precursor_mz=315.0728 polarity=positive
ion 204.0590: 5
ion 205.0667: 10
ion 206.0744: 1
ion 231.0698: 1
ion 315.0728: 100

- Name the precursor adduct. [M+H]+
- Formula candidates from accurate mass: C15H14N4S2 (-1.5 ppm), C12H12F2N4O2S (+2.0 ppm), C9H11ClF4N6 (-4.7 ppm); 34 CHNOPSFCl formulas within 5 ppm
- What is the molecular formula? C15H14N4S2
- Top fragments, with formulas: 205.0667 C10H11N3S+; 204.0590 C10H10N3S+
- Molecular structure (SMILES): C(=NNc1ncnc2sc3c(c12)CCCC3)c1cccs1
- What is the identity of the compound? 2-thiophenecarbaldehyde 5,6,7,8-tetrahydro[1]benzothieno[2,3-d]pyrimidin-4-ylhydrazone
- MS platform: Orbitrap ID-X
- Energy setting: NCE 20
